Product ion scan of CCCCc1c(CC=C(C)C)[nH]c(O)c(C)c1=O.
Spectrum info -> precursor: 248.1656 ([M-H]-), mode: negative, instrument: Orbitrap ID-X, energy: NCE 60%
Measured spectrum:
strong (>30%): 150.056
medium (5-30%): 41.998 55.019 83.014 118.066 134.097 151.064 162.056 164.072 178.087 188.072 190.087
weak (<5%): 106.066 120.082 136.040 174.056 204.103
